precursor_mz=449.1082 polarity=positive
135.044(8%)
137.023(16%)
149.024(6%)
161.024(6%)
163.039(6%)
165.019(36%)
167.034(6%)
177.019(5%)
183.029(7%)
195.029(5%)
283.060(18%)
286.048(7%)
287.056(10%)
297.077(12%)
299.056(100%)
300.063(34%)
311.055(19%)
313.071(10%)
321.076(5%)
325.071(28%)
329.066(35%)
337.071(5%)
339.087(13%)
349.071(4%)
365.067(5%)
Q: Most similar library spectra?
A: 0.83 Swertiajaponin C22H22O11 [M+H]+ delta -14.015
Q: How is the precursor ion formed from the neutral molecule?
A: [M+H]+
Q: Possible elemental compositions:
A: C21H20O11 (+0.8 ppm), C16H27Cl2FN2O5S (+1.7 ppm), C18H21FO12 (-1.7 ppm), C21H14F2N8S (-4.7 ppm); 176 CHNOPSFCl formulas within 5 ppm
Q: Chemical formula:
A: C21H20O11
Q: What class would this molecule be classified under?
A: Flavonoid glycosides
Q: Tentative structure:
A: O=c1cc(-c2ccc(O)c(O)c2)oc2c(C3OC(CO)C(O)C(O)C3O)c(O)cc(O)c12
Q: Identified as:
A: Orientin
Q: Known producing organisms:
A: Passiflora incarnata, Vitex polygama, Trollius chinensis, Retama sphaerocarpa and 89 more
Q: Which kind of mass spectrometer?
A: Orbitrap ID-X
Q: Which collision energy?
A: NCE 60%
